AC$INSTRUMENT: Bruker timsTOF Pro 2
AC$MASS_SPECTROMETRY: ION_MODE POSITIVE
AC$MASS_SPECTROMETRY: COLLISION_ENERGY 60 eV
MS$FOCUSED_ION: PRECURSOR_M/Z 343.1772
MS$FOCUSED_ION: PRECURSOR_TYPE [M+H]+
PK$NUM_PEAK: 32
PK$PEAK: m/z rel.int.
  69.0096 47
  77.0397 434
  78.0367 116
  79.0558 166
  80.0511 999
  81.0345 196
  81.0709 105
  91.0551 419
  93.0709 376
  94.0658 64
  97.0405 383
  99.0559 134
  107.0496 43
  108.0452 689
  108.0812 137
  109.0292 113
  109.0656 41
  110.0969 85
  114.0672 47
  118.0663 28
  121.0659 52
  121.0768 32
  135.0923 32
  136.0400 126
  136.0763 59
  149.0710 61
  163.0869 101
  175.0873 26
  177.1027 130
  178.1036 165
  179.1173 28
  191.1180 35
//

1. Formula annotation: C18H22N4O3
2. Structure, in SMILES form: CCc1nnc(C23CCCC2CN(C(=O)c2ocnc2C2CC2)C3)o1
